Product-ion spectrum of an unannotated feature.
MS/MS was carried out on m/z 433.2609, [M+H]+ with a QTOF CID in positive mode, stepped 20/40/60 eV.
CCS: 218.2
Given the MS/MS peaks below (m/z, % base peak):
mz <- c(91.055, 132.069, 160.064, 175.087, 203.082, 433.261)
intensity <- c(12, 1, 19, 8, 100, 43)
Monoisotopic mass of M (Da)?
432.2525
Formula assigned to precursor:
C26H33N4O2+
What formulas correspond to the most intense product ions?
203.082 C11H11N2O2+; 175.087 C10H11N2O+; 160.064 C9H8N2O+; 91.055 C7H7+
Interpret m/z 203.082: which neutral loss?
C15H22N2
Q: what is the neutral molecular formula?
C26H32N4O2
Which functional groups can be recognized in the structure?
amide, lactam, tertiary amine, aniline nitrogen, benzene ring, piperidine, pyrrolidine
Propose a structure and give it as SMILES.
CC1C(=O)Nc2cc(C(=O)N3CCC4(CCN(Cc5ccccc5)C4)CC3)ccc2N1C
